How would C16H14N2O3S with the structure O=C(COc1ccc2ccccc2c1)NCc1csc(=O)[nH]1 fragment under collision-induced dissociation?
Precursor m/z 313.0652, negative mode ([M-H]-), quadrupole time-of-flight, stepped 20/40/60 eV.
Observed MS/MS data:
MZ | relative abundance | annotation
--- | --- | ---
115.055 | 38 | C9H7-
126.997 | 54 | C4H3N2OS-
142.067 | 1000 | 
143.051 | 446 | C10H7O-
169.007 | 33 | C6H5N2O2S-
200.072 | 507 | C12H10NO2-
313.066 | 45 | C16H13N2O3S-
CCS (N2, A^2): 172.7
